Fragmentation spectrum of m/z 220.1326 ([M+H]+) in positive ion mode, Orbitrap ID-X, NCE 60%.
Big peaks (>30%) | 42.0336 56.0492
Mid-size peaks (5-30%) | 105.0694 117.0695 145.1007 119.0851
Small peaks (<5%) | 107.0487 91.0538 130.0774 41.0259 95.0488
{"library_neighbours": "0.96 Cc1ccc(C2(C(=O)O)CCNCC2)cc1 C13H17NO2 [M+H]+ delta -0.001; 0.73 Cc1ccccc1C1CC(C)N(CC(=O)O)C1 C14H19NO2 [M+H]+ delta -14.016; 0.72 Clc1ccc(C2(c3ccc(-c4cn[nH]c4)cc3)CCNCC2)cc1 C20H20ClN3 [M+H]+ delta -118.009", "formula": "C13H17NO2", "name": "4-(3-methylphenyl)piperidine-4-carboxylic acid", "smiles": "Cc1cccc(C2(C(=O)O)CCNCC2)c1"}
